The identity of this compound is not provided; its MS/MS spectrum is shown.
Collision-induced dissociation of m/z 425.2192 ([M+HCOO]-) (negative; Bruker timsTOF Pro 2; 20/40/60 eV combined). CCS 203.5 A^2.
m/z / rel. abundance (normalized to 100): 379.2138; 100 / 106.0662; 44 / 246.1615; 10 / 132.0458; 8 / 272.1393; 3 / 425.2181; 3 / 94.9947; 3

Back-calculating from [M+HCOO]-, 425.2192 - 44.9982 yields a neutral mass of 380.2210 Da.
formula_candidates=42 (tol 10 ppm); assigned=C22H28N4O2; error=-0.6 ppm; rdbe=11
Identify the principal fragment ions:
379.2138 C22H27N4O2-, loss of formic acid from the adduct (CH2O2)
272.1393 C15H18N3O2-, loss of C8H11NO2
246.1615 C14H20N3O-, loss of C9H9NO3
132.0458 C8H6NO-, loss of C15H23N3O3
106.0662 C7H8N-, loss of C16H21N3O4
Output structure Cc1ccncc1CC(=O)NCC1CCCN(C(=O)Cc2cnccc2C)C1, formula C22H28N4O2.
